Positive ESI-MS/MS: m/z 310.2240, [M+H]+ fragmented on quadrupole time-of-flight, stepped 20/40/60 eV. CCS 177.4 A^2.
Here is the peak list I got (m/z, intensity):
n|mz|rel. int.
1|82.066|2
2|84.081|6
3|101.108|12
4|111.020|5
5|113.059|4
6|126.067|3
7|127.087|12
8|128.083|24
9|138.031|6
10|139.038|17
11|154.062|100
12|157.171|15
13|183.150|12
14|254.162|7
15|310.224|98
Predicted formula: C15H27N5O2
Which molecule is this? 1-[(1-tert-butylpyrrolidin-3-yl)methyl]-3-(5-methoxy-1-methyl-1H-pyrazol-3-yl)urea
Structure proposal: COc1cc(NC(=O)NCC2CCN(C(C)(C)C)C2)nn1C
